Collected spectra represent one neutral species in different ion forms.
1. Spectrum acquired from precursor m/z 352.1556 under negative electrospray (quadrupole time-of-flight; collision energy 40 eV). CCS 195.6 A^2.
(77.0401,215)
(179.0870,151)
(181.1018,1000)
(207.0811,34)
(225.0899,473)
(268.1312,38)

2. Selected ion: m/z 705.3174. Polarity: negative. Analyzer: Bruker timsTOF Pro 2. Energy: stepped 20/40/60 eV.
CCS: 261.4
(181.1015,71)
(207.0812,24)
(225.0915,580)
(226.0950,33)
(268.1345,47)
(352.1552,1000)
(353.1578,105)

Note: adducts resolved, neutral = 353.1629 from 352.1556 as [M-H]-; 353.1623 from 705.3174 as [2M-H]-.
formula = C21H23NO4
fragments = from the [2M-H]- precursor, 352.1552 C21H22NO4-; 268.1345 C17H18NO2-; 181.1015 C14H13-
smiles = O=C(O)CC1CN(C(=O)c2ccccc2CCc2ccccc2)CCO1
name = 2-{4-[2-(2-phenylethyl)benzoyl]morpholin-2-yl}acetic acid
